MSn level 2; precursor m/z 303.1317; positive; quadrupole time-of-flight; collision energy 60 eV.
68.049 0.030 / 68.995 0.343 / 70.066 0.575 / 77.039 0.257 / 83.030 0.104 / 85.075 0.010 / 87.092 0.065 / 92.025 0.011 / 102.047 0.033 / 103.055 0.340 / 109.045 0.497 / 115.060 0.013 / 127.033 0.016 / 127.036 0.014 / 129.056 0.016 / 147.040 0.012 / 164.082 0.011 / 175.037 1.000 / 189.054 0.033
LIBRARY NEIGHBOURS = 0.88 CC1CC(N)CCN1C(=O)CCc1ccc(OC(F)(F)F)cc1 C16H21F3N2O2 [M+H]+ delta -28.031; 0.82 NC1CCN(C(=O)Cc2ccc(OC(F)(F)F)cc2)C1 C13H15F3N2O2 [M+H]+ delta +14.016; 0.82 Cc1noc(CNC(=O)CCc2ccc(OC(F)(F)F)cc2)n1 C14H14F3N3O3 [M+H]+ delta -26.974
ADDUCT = [M+H]+
CANDIDATE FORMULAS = C14H17F3N2O2 (+0.7 ppm), C8H20ClFN6O3 (-8.3 ppm), C12H16F6N2 (+8.8 ppm), C13H25Cl2FO2 (+9.5 ppm), C10H13F3N8 (+9.6 ppm); 37 CHNOPSFCl formulas within 10 ppm
FORMULA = C14H17F3N2O2
DIAGNOSTIC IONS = 77.039 = phenyl; 70.066 = pyrrolinium (proline/pyrrolidine immonium)
RDBE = 6
GROUPS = amide; primary amine; benzene ring; pyrrolidine; trifluoromethyl
SMILES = NC1CCN(C(=O)CCc2ccc(OC(F)(F)F)cc2)C1
